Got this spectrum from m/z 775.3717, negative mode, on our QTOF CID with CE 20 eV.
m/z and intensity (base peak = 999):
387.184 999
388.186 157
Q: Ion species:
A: [2M-H]-
Q: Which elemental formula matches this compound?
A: C20H25FN4O3
Q: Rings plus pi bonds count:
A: 10
